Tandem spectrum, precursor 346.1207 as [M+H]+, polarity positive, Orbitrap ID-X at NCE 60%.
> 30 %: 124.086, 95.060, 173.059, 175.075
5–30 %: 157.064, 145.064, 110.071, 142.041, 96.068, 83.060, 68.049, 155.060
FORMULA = C17H19N3O3S
SMILES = COc1ccc(S(=O)(=O)N(C)Cc2cnn(C)c2)c2ccccc12
NAME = 4-methoxy-N-methyl-N-[(1-methyl-1H-pyrazol-4-yl)methyl]-1-naphthalenesulfonamide
